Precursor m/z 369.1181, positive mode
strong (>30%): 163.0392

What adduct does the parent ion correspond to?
[M+H]+
Candidate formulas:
C17H20O9 (+0.2 ppm), C15H23Cl2F5 (+3.1 ppm), C10H17FN6O8 (+4.4 ppm), C16H23F3O2S2 (+4.5 ppm); 65 CHNOPSFCl formulas within 5 ppm
Formula:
C17H20O9
What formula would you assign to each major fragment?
163.0392 C9H7O3+
Diagnostic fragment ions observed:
163.0392 = caffeoyl acylium
Molecule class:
Organic oxygen compounds > Organooxygen compounds > Alcohols and polyols
What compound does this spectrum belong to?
Methyl chlorogenate
Structure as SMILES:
COC(=O)C1(O)CC(O)C(O)C(OC(=O)C=Cc2ccc(O)c(O)c2)C1
Which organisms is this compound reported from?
Sinoadina racemosa, Chimarrhis turbinata and others
Instrument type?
Orbitrap ID-X
CE:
NCE 20%
